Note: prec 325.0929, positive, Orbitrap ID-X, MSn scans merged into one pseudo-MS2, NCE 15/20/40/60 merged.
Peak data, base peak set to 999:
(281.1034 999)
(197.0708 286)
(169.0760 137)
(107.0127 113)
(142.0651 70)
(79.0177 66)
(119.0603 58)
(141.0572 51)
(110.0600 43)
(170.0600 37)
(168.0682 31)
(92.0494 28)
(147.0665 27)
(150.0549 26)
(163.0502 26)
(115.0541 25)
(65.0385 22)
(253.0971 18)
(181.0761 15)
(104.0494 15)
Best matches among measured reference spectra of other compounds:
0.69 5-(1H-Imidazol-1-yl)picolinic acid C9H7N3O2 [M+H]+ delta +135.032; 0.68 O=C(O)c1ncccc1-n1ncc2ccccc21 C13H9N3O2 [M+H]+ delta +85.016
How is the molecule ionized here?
[M+H]+
Neutral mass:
324.0859
Formulas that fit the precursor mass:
C12H17FO9 (-0.1 ppm), C16H12N4O4 (-0.7 ppm), C11H15F3N4O2S (-3.6 ppm), C13H13FN4O5 (-4.2 ppm), C16H15ClF2N2O (+4.7 ppm); 38 CHNOPSFCl formulas within 5 ppm
Composition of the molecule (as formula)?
C16H12N4O4
Putative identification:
1-(2,3-DIHYDRO-1,4-BENZODIOXIN-6-YL)-5-(PYRIDIN-2-YL)-1H-1,2,3-TRIAZOLE-4-CARBOXYLIC ACID
Proposed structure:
O=C(O)c1nnn(-c2ccc3c(c2)OCCO3)c1-c1ccccn1
